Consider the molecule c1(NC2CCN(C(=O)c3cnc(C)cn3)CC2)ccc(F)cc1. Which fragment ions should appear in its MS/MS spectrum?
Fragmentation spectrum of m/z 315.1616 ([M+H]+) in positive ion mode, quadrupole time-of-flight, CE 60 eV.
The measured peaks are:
Short, up to 5%:
82.066 [C5H8N+],121.041 [C6H5N2O+]
Medium, 5 to 30%:
66.034 [C4H4N+],84.081 [C5H10N+]
Tall, over 30%:
93.045 [C5H5N2+]
CCS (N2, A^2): 175.5
